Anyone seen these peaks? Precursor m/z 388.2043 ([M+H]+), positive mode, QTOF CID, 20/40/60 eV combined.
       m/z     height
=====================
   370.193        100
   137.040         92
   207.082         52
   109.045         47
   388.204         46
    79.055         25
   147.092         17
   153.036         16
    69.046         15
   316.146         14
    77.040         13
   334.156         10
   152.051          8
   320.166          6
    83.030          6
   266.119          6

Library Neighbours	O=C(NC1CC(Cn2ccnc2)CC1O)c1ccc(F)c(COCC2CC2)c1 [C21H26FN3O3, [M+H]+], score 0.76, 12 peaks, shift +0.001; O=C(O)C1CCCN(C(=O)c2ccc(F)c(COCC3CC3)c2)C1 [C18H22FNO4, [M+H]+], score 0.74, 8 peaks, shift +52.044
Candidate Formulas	C18H27F2N3O4 (+0.2 ppm), C21H26FN3O3 (+3.1 ppm), C18H31Cl2N5 (+3.5 ppm); 70 CHNOPSFCl formulas within 10 ppm
Formula	C21H26FN3O3
Fragments	370.193 C21H25FN3O2+; 207.082 C12H12FO2+; 153.036 C8H6FO2+; 137.040 C8H6FO+; 109.045 C7H6F+
Groups	amide; alcohol; benzene ring; pyrazole; aryl fluoride
Smiles	O=C(NC1CC(Cn2cccn2)CC1O)c1ccc(F)c(COCC2CC2)c1
